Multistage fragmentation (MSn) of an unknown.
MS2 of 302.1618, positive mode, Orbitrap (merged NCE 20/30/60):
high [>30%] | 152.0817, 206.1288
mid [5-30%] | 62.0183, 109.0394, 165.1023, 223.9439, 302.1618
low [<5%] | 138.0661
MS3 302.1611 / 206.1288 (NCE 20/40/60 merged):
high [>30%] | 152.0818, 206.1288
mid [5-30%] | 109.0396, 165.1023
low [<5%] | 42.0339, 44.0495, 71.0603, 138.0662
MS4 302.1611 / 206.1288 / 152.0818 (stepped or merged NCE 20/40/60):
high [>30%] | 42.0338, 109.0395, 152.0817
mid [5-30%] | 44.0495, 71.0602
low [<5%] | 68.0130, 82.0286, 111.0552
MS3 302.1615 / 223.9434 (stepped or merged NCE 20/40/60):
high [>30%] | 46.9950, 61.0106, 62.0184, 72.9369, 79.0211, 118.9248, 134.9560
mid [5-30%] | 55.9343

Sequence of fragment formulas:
C15H20N5O2+, minus C4H4N2O gives C11H16N3O+, minus C4H6 gives C7H10N3O+
Adduct: [M+H]+
Formula: C15H19N5O2
Smiles: c1c(N2CCCC(COc3ncccn3)C2)ncn(C)c1=O
